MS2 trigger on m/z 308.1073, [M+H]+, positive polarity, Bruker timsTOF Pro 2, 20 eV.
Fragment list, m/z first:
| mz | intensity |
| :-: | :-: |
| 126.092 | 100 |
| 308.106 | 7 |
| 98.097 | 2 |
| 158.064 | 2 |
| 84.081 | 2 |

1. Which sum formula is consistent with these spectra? C14H17N3O3S
2. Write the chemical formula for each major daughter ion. 126.092 C7H12NO+
3. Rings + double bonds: 8
4. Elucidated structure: Cc1occc1-c1nnc(SCC2CCCN(C)C2=O)o1
5. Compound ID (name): 1-methyl-3-({[5-(2-methylfuran-3-yl)-1,3,4-oxadiazol-2-yl]sulfanyl}methyl)piperidin-2-one
